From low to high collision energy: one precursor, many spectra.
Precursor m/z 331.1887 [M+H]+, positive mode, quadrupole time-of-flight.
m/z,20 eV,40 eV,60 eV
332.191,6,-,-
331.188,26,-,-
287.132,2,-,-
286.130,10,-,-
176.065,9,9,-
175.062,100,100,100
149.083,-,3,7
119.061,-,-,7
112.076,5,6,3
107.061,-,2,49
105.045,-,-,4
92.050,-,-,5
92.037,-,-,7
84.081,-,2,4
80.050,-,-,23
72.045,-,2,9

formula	C16H22N6O2
smiles	Cc1ccn2c(NC(=O)C3CCN(C(=O)N(C)C)CC3)nnc2c1
name	N1,N1-dimethyl-N4-{7-methyl-[1,2,4]triazolo[4,3-a]pyridin-3-yl}piperidine-1,4-dicarboxamide
